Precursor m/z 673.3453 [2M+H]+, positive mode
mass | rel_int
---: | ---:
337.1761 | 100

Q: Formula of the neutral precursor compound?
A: C17H24N2O5
Q: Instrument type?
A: Bruker timsTOF Pro 2
Q: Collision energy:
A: 20 eV
Q: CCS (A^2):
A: 259.6
